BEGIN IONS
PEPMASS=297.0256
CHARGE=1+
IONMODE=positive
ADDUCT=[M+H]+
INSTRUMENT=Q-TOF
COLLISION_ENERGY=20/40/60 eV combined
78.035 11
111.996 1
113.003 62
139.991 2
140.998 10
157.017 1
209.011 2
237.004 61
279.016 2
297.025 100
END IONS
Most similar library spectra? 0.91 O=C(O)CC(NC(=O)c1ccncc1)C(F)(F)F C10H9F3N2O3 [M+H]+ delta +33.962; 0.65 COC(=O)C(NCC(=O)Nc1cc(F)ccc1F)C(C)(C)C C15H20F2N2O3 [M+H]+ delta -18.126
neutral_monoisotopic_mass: 296.0176
Suggest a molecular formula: C10H8ClF3N2O3
Characteristic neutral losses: C2H4O2 (acetic acid) to 237.004
Which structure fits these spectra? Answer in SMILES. O=C(O)CC(NC(=O)c1ccncc1Cl)C(F)(F)F
